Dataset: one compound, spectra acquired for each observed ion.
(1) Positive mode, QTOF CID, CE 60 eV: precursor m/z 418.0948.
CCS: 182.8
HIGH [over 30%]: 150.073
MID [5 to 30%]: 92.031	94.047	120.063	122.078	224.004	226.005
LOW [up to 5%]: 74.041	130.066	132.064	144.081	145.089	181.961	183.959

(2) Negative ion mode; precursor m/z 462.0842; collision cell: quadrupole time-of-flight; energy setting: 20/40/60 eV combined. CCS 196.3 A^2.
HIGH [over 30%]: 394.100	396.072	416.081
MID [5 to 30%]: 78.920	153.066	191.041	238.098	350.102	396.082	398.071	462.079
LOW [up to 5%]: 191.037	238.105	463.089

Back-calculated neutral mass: 417.0875 from 418.0948 as [M+H]+, 417.0860 from 462.0842 as [M+HCOO]-.
Formula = C17H22BrF2N3O2
Fragments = from the [M+HCOO]- precursor, 416.081 C17H21BrF2N3O2-, 396.072 C17H20BrFN3O2-, 153.066 C7H9N2O2-, 78.920 Br-
Smiles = O=C(NC1CCN(c2ccccc2Br)C1)C1COCCN1CC(F)F
